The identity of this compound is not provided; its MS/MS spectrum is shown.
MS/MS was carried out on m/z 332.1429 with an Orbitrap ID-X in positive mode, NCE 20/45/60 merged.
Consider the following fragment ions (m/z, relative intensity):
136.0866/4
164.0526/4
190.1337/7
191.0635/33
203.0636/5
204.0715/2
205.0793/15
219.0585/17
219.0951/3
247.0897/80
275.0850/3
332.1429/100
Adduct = [M+H]+
Formula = C17H21N3O2S
Groups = amide, aniline nitrogen, benzene ring, morpholine, thiazole
Smiles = CCc1cccc2sc(N3CCOC(C(=O)NC4CC4)C3)nc12
